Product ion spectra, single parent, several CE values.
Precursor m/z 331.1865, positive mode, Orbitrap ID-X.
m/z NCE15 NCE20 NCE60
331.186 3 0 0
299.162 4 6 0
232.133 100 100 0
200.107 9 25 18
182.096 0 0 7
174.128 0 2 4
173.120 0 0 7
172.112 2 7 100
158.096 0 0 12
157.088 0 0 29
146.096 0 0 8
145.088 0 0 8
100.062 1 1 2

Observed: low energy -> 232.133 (C14H18NO2+) base peak; high energy -> 172.112 (C12H14N+) base peak.
Adduct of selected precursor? [M+H]+. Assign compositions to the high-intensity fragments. 232.133 C14H18NO2+, 200.107 C13H14NO+, 172.112 C12H14N+, 158.096 C11H12N+, 157.088 C11H11N+. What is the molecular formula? C16H22N6O2. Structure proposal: COC(=O)N1CCCC(Nc2nnn(C)n2)c2cc(C)cc(C)c21.
